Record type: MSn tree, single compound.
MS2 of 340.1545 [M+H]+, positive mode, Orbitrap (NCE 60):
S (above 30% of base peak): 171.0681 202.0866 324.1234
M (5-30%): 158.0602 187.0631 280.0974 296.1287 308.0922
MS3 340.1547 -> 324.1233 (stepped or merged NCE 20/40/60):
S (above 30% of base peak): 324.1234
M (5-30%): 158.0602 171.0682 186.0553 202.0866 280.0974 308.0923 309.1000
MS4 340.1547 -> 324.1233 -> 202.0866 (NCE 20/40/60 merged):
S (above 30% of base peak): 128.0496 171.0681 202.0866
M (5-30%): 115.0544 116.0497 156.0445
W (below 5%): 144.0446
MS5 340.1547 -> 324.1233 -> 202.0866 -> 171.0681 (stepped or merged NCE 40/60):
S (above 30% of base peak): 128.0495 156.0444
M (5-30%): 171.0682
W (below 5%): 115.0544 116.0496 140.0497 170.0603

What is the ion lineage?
C20H22NO4+ -(CH4)-> C19H18NO4+ -(C7H6O2)-> C12H12NO2+ -(CH3O)-> C11H9NO+
Question: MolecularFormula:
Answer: C20H21NO4
Question: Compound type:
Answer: Isoquinolines and derivatives / Benzylisoquinolines
Question: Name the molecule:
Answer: papaverine
Question: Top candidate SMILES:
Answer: COc1ccc(Cc2nccc3cc(OC)c(OC)cc23)cc1OC
